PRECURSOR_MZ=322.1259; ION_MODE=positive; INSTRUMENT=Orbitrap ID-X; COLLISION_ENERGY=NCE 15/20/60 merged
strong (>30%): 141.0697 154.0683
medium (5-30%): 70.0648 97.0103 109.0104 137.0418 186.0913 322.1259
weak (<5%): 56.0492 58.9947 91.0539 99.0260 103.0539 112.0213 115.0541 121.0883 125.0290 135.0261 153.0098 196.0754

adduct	[M+H]+
formula	C20H19NOS
smiles	O=C(Cc1cccc2ccccc12)NCC1(c2ccsc2)CC1
